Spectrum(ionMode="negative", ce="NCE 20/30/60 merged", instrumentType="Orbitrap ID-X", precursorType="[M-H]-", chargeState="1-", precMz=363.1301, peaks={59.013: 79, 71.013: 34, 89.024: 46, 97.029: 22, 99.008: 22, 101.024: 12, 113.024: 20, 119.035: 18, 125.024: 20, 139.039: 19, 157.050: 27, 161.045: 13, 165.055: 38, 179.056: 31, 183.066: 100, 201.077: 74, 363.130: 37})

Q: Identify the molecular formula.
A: C15H24O10
Q: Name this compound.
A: Harpagide
Q: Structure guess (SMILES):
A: CC1(O)CC(O)C2(O)C=COC(OC3OC(CO)C(O)C(O)C3O)C12
Q: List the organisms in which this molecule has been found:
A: Scrophularia ningpoensis, Harpagophytum procumbens, Ajuga reptans, among others
